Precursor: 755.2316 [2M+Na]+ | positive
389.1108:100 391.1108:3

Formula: C18H20F2N2O2S
Rdbe: 9
Instrument: Bruker timsTOF Pro 2
Collision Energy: 40 eV
Ccs: 255.9
